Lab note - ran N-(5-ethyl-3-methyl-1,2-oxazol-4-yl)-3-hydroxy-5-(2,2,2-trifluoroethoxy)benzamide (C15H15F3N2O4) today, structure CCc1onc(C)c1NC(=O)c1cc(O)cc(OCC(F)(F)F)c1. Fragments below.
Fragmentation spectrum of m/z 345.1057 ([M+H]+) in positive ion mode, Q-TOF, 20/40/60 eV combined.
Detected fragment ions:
strong (>30%): 219.028
medium (5-30%): 99.024 108.021 191.032
weak (<5%): 127.019 143.031 163.038 171.026 289.080 345.106
CCS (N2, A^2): 185.8
